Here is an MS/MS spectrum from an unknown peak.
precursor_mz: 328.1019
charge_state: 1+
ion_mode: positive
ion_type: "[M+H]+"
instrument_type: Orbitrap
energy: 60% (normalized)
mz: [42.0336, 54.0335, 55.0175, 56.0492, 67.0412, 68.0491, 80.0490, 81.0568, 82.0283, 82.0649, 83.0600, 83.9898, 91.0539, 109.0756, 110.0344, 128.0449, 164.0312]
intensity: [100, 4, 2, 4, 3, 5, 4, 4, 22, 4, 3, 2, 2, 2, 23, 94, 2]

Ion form [M+H]+; neutral M computed as 328.1019 - 1.0073 = 327.0946.
5 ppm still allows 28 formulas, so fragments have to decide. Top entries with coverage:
C8H18FN7O2S2 -0.4 ppm, 100%
C13H12F3N5O2 +1.0 ppm, 100%
C10H13F4N5O3 -2.5 ppm, 100%
The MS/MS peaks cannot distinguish C13H12F3N5O2 from C10H13F4N5O3. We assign C13H12F3N5O2 (+1.0 ppm error, RDBE 9).
Identify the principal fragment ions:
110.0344 C4H4N3O+, loss of C9H9F3N2O
82.0283 C4H4NO+, loss of C9H9F3N4O
68.0491 C4H6N+, loss of C9H7F3N4O2
54.0335 C3H4N+, loss of C10H9F3N4O2
42.0336 C2H4N+, loss of C11H9F3N4O2
Interpreted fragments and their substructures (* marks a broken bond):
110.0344 *C(=O)c1cn(C)nn1
82.0283 *C(=O)N1CC(*)C1
54.0335 *C1CN(*)C1
Identified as Cn1cc(C(=O)N2CC(Oc3ccnc(C(F)(F)F)c3)C2)nn1 (molecular formula C13H12F3N5O2).
